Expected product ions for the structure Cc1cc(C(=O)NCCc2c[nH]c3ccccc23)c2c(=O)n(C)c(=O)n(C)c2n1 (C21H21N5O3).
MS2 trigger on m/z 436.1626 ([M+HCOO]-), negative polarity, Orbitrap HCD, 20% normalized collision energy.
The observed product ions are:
(44.9977, 17)|(190.0613, 25) (C9H8N3O2-)|(333.1346, 53)|(390.1562, 100) (C21H20N5O3-)
